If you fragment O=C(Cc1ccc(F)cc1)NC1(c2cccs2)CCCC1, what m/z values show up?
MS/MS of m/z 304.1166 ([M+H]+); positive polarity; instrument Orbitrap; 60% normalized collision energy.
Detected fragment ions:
HIGH (> 30 %): m/z 97.0105 [C5H5S+] / 151.0576 [C9H11S+] / 109.0447 [C7H6F+]
MID (5–30 %): m/z 67.0541 [C5H7+]
LOW (≤ 5 %): m/z 154.0661 [C8H9FNO+]
